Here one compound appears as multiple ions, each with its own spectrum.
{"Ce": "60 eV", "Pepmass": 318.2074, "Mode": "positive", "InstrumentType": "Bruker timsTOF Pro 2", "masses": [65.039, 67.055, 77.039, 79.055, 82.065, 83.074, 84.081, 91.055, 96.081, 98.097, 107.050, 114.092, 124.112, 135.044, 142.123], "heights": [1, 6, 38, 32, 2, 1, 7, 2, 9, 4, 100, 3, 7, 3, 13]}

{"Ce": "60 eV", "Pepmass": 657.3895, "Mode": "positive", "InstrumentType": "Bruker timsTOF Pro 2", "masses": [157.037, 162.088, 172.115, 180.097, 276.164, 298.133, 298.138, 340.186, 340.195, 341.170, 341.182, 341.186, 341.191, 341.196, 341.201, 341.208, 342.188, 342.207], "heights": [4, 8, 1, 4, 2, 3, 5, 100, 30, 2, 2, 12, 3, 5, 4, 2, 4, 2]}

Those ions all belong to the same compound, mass 317.2001 from 318.2074 as [M+H]+, 317.2001 from 657.3895 as [2M+Na]+.
formula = C19H27NO3
fragments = from the [M+H]+ precursor, 142.123 C8H16NO+, 107.050 C7H7O+, 96.081 C6H10N+, 79.055 C6H7+, 77.039 C6H5+
smiles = CC(C)Oc1ccccc1CC(=O)N1CCCOC2CCCC21
